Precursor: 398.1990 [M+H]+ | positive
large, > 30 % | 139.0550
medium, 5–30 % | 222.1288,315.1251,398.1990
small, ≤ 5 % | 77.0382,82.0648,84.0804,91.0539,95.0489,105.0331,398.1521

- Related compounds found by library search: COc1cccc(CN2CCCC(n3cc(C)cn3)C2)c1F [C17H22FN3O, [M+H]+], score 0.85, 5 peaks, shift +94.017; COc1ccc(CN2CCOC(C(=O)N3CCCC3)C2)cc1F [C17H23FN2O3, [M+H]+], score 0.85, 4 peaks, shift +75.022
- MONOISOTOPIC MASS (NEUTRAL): 397.1914
- Candidate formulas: C21H24FN5O2 (+0.8 ppm), C21H32FNOS2 (+2.0 ppm), C18H30F3NO3S (+4.7 ppm); 35 CHNOPSFCl formulas within 5 ppm
- Suggest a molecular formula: C21H24FN5O2
- What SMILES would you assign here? COc1ccc(CN2CCC(Oc3ncc(-c4cnn(C)c4)cn3)CC2)cc1F
- Instrument: Orbitrap ID-X
- Collision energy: NCE 20/30/60 merged
